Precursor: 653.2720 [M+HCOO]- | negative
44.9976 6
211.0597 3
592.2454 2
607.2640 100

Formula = C33H40N2O9
Rdbe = 15
Class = Alkaloids and derivatives / Yohimbine alkaloids
Smiles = c12c([nH]c3cc(OC)ccc13)C1CC3C(CC(OC(=O)c4cc(OC)c(OC)c(OC)c4)C(OC)C3C(=O)OC)CN1CC2
Name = reserpine
Reported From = Rauvolfia serpentina, Rauvolfia verticillata and others
Instrument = Orbitrap ID-X
Collision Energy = NCE 20
